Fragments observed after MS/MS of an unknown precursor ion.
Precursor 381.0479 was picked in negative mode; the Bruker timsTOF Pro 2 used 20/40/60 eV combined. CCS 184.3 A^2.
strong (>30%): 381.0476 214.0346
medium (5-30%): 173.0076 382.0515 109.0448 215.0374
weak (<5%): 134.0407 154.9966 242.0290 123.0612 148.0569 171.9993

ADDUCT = [M-H]-
FORMULA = C17H16ClFN2O3S
GROUPS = lactam; sulfonamide; benzene ring; aryl fluoride; aryl chloride
SMILES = Cc1cc(F)ccc1S(=O)(=O)NC1CCN(c2ccccc2Cl)C1=O
